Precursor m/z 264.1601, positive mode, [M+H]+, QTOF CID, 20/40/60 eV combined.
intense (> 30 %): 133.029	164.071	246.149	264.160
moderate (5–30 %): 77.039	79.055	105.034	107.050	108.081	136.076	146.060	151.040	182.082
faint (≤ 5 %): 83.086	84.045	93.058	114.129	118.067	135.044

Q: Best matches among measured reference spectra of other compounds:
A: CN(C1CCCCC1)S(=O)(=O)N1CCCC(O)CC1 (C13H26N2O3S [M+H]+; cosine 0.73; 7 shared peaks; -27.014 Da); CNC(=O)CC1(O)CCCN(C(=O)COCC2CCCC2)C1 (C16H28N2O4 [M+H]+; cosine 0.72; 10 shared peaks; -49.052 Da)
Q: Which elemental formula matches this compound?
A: C15H21NO3
Q: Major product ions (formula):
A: 246.149 C15H20NO2+; 164.071 C9H10NO2+; 133.029 C8H5O2+
Q: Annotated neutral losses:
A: H2O (water) to 246.149
Q: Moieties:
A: amide; phenol; alcohol; benzene ring
Q: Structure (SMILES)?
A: CN(C(=O)c1ccc(O)c(CO)c1)C1CCCCC1
